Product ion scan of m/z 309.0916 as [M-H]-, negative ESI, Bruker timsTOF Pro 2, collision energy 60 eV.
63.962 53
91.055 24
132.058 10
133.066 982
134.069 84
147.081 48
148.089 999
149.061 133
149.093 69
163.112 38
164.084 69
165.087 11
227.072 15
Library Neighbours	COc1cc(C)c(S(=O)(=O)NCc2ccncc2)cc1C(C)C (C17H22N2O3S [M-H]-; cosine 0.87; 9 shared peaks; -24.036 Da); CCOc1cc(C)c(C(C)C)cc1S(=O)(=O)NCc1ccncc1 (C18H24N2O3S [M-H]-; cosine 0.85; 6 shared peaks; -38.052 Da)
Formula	C14H18N2O4S
Precursor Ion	C14H17N2O4S-
Fragments	163.112 C11H15O-, 148.089 C10H12O-, 147.081 C10H11O-, 63.962 O2S-
Smiles	COc1cc(C)c(S(=O)(=O)Nc2ccon2)cc1C(C)C
